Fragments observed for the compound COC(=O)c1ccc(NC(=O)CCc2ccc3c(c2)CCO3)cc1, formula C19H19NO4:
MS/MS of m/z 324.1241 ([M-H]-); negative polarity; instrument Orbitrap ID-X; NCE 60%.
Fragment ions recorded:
41.998,10.3
91.042,25.4
92.050,4.0
135.032,100.0
145.065,26.3
147.081,7.6
150.055,94.5
190.050,13.8
264.102,3.7
